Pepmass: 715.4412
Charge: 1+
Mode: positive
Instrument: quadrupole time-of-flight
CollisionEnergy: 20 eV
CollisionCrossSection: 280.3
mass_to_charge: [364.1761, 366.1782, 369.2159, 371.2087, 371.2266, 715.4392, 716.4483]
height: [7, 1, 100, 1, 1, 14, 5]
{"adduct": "[2M+Na]+", "formula": "C20H30N2O3", "precursor_ion": "C40H60N4NaO6+"}
